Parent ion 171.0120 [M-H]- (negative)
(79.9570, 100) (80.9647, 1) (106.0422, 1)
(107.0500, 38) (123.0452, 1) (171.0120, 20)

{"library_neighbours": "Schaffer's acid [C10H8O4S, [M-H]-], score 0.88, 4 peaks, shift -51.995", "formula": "C7H8O3S", "fragments": "79.9570 O3S-", "groups": "sulfonic acid; benzene ring", "smiles": "c1cc(S(=O)(=O)O)ccc1C", "name": "P-toluenesulfonic acid", "instrument": "Orbitrap ID-X", "collision_energy": "NCE 45%"}
